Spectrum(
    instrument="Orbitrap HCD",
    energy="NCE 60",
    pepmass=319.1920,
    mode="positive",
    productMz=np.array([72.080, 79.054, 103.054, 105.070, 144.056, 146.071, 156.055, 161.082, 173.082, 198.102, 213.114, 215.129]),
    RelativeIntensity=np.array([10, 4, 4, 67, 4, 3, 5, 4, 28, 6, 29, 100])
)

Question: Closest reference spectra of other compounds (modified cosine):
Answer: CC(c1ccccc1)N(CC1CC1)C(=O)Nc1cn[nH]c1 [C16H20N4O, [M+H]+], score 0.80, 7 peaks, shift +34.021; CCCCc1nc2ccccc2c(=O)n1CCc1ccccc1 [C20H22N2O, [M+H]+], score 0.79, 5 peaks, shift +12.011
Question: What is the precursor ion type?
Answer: [M+H]+
Question: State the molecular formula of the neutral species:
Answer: C20H22N4
Question: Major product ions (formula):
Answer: 215.129 C12H15N4+, 213.114 C12H13N4+, 173.082 C9H9N4+, 105.070 C8H9+, 72.080 C4H10N+
Question: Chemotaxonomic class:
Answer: Benzodiazines
Question: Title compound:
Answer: importazole
Question: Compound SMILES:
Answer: C1CCN(c2nc(NC(C)c3ccccc3)c3ccccc3n2)C1
